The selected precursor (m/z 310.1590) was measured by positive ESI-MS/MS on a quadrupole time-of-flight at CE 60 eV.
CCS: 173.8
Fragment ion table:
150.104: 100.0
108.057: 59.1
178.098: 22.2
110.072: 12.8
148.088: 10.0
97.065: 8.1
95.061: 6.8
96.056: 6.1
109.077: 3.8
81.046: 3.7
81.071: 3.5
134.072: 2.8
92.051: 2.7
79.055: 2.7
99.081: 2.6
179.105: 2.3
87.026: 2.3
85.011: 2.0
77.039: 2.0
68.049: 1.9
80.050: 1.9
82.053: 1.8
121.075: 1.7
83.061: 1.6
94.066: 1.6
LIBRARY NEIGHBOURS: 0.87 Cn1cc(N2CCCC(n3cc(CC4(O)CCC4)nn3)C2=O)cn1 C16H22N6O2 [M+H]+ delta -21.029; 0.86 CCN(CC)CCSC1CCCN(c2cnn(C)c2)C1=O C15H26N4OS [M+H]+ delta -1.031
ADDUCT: [M+H]+
CANDIDATE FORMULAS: C15H23N3O2S (+2.0 ppm), C20H20FNO (-3.8 ppm), C11H23N3O7 (-6.1 ppm), C16H24NO3P (+7.6 ppm), C12H25Cl2N5 (+9.8 ppm); 27 CHNOPSFCl formulas within 10 ppm
FORMULA: C15H23N3O2S
SMILES: C1COCCC1CSC1CCCN(c2cnn(C)c2)C1=O
